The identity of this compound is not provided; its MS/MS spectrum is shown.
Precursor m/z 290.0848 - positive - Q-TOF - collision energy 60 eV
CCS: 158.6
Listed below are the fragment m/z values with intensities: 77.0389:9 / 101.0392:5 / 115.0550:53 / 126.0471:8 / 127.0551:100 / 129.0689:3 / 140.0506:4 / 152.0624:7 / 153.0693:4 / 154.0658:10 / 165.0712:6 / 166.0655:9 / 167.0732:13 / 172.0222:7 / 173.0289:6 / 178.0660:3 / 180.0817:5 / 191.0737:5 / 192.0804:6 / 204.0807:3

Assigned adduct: [M+H]+. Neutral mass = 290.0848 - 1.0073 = 289.0775 Da.
Elemental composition C15H15NO3S (+0.9 ppm, RDBE 9), picked from 38 formulas within 10 ppm.
Subformula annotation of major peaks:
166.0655 C12H8N+, loss of C3H8O3S
154.0658 C11H8N+, loss of C4H8O3S
127.0551 C10H7+, loss of C5H9NO3S
126.0471 C10H6+, loss of C5H10NO3S
77.0389 C6H5+, loss of C9H11NO3S; phenyl
Taken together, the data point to c12cccc3c1c(ccc2)S(=O)(=O)N3CC1CCCO1 (C15H15NO3S).
